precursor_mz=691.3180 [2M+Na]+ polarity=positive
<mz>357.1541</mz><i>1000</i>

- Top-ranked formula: C16H22N4O4
- MS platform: Bruker timsTOF Pro 2
- Which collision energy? 20 eV
- CCS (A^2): 256.3
